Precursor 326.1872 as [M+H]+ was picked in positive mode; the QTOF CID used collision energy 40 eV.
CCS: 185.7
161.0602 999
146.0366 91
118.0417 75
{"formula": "C19H23N3O2", "fragments": "161.0602 C10H9O2+", "groups": "methoxy, tertiary amine, benzene ring, pyrrolidine, furan, pyrazole", "smiles": "COc1ccc2oc(CN3CCC(Cc4cnn(C)c4)C3)cc2c1"}
